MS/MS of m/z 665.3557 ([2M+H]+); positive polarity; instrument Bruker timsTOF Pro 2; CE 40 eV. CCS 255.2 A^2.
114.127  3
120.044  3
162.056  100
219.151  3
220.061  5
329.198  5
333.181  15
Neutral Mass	332.1736
Formula	C18H24N2O4
Precursor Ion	C36H49N4O8+
Fragments	333.181 C18H25N2O4+; 220.061 C11H10NO4+; 162.056 C9H8NO2+
Rdbe	8
Smiles	CCC1CCCCN1C(=O)COC(=O)c1ccc(NC(C)=O)cc1
